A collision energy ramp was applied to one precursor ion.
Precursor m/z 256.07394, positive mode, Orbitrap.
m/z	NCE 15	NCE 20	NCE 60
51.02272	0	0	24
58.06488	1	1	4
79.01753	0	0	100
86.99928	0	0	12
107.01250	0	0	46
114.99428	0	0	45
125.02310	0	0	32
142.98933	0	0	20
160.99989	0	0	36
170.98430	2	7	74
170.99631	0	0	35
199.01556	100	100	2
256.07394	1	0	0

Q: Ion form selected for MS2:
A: [M+H]+
Q: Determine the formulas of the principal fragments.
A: 199.01556 C9H8ClO3+; 170.98430 C7H4ClO3+; 142.98933 C6H4ClO2+; 114.99428 C5H4ClO+; 107.01250 C6H3O2+
Q: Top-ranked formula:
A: C12H14ClNO3
Q: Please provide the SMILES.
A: O(CC)c1cc(C(=O)NC2CC2)cc(Cl)c1O
